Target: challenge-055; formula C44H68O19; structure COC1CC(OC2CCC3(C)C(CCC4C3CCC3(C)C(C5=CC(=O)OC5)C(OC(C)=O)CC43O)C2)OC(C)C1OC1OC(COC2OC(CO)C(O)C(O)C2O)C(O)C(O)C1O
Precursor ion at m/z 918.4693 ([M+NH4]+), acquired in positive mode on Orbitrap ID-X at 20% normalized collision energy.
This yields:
85.0284	5	C4H5O2+
111.0441	4
127.0390	5	C6H7O3+
145.0497	4	C6H9O4+
171.0655	39	C8H11O4+
203.0917	100	C9H15O5+
365.1443	10	C15H25O10+
375.2535	2	C23H35O4+
